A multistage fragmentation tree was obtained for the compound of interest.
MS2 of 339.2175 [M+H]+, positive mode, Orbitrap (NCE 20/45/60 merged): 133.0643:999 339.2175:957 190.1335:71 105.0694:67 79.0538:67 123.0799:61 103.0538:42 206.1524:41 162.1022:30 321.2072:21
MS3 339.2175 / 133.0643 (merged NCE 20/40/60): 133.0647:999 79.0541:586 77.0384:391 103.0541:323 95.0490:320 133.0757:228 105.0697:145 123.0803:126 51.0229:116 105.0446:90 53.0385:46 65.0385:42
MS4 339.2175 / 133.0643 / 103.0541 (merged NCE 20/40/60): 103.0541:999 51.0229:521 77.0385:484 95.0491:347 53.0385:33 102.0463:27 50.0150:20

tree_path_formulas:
C20H27N4O+, minus C11H18N4 gives C9H9O+, minus CH2O gives C8H7+
{"formula": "C20H26N4O", "smiles": "CCc1ccc(C(=O)NCc2cc(C)nc(N3CCCCC3)n2)cc1"}
